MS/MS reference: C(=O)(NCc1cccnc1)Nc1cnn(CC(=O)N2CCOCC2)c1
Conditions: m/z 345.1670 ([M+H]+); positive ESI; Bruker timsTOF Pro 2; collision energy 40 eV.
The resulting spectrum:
92.050 (89, C6H6N+), 96.056 (41, C4H6N3+), 100.076 (72, C5H10NO+), 109.077 (43, C6H9N2+), 122.035 (77, C5H4N3O+), 135.056 (100, C7H7N2O+), 213.077 (31, C11H9N4O+), 237.099 (71, C10H13N4O3+)
Collision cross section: 180.9
